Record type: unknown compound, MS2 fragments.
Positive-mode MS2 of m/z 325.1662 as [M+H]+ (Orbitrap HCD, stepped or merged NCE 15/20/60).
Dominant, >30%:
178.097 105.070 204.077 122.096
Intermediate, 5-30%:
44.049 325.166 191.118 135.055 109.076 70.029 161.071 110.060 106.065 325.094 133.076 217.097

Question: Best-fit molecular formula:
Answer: C18H20N4O2
Question: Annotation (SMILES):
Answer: N(CCc1ccccc1)C(=O)NCCn1cc(-c2ccco2)cn1
